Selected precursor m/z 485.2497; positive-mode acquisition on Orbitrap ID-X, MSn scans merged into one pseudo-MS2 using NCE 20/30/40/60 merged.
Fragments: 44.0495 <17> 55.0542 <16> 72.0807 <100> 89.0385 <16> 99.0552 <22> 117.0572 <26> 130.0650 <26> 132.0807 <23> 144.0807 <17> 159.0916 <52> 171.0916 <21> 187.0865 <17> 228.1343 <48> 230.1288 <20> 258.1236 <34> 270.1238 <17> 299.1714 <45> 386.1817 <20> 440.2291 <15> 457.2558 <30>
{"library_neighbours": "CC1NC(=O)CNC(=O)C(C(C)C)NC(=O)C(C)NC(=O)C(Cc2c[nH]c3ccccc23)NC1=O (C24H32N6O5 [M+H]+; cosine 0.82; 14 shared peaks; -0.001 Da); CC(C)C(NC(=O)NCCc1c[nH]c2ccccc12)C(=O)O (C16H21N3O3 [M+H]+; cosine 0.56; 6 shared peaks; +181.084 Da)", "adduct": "[M+H]+", "formula": "C24H32N6O5", "precursor_ion": "C24H33N6O5+", "diagnostic_ions": "159.0916 = tryptophan immonium, 130.0650 = indolylmethyl (quinolinium), 72.0807 = valine immonium", "rdbe": "12", "class": "Organic acids and derivatives / Carboxylic acids and derivatives", "np_class": "Amino acids and Peptides > Oligopeptides", "smiles": "c1cccc2c(CC3NC(=O)C(C)NC(=O)C(C(C)C)NC(=O)CNC(=O)C(C)NC3=O)c[nH]c12", "name": "Segetalin b", "reported_from": "Gypsophila vaccaria"}
